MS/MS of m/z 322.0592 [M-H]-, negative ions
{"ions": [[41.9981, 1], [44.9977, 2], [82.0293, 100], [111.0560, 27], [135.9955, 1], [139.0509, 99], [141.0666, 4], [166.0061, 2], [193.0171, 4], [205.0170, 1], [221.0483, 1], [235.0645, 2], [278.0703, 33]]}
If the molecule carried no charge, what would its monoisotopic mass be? 323.0673. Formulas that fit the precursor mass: C9H15Cl2N7O2 (+0.1 ppm), C18H8F3N3 (-1.7 ppm), C14H14ClN3O4 (-2.5 ppm), C15H17NO3S2 (+4.6 ppm); 37 CHNOPSFCl formulas within 5 ppm. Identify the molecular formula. C14H14ClN3O4. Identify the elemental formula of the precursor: C14H13ClN3O4-. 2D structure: CN1N=C(C(=O)NC(C(=O)O)c2ccc(Cl)cc2)CCC1=O. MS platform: Orbitrap ID-X. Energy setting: 15% (normalized).
